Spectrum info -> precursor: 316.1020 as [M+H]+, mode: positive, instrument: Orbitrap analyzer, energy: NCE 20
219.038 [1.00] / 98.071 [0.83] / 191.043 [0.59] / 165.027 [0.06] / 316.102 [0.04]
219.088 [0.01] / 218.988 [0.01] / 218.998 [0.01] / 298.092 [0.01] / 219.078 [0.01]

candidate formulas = C13H16F2N3O2P (-0.3 ppm), C12H12F3N5O2 (+1.3 ppm), C11H19F2NO5S (-1.5 ppm), C14H18FNO4S (+2.1 ppm); 24 CHNOPSFCl formulas within 5 ppm
formula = C12H12F3N5O2
fragments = 219.038 C8H6F3N2O2+, 191.043 C7H6F3N2O+, 165.027 C5H4F3N2O+, 98.071 C4H8N3+
smiles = C(=O)(Nc1cc(C)[nH]n1)C(C)n1nc(C(F)(F)F)ccc1=O
